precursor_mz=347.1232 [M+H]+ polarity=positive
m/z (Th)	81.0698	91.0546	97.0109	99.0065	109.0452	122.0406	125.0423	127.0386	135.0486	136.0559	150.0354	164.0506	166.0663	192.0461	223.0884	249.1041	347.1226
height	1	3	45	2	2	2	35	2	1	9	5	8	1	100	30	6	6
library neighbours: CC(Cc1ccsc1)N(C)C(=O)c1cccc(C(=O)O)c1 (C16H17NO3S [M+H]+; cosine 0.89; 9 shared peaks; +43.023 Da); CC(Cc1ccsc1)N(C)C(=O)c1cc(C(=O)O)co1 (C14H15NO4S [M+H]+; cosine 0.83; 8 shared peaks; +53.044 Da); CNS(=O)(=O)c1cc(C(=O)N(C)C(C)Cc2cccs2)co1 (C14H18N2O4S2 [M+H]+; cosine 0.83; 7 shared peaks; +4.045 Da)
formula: C18H19FN2O2S
diagnostic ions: 109.0452 = fluorobenzyl; 91.0546 = benzyl/tropylium
smiles: CC(Cc1cccs1)N(C)C(=O)c1cc2c(cc1F)NC(=O)CC2
name: 7-fluoro-N-methyl-2-oxo-N-[1-(thiophen-2-yl)propan-2-yl]-1,2,3,4-tetrahydroquinoline-6-carboxamide
instrument: Bruker timsTOF Pro 2
collision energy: 20/40/60 eV combined
ccs: 177.9
